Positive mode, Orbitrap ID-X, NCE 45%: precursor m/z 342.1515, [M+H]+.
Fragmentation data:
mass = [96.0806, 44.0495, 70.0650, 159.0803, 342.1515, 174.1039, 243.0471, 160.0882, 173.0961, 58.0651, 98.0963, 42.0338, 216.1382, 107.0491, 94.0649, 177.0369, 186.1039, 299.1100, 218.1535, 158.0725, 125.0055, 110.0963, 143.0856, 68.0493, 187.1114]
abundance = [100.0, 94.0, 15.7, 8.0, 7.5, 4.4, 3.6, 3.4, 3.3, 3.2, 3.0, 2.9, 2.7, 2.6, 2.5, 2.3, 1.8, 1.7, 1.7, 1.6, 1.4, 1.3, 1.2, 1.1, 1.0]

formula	C20H23NO2S
smiles	COc1ccc2c(c1)C(C1CCN(C)CC1)Oc1ccccc1S2
